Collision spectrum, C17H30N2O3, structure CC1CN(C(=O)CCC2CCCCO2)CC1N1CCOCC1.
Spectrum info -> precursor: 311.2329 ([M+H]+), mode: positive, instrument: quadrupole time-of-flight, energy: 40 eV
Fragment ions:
81.070 [526] C6H9+ / 84.081 [999] C5H10N+ / 95.086 [665] C7H11+ / 97.065 [766] C6H9O+ / 123.081 [556] C8H11O+ / 129.103 [739] C6H13N2O+ / 141.092 [503] C8H13O2+ / 171.150 [766] C9H19N2O+
